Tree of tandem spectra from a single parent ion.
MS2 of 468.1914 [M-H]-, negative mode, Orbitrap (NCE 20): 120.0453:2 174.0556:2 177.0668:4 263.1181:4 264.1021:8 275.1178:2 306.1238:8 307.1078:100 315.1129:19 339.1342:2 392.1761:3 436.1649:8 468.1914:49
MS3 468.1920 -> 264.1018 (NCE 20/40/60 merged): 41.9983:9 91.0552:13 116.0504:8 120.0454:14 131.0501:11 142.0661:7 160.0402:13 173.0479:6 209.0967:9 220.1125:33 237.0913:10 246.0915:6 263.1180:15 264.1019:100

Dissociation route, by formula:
C28H26N3O4- -(C11H12N2O2)-> C17H14NO2-
1. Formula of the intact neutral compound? C28H27N3O4
2. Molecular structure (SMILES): COC(=O)C(Cc1ccccc1)NC(=O)C(Cc1c[nH]c2ccccc12)NC(=O)c1ccccc1
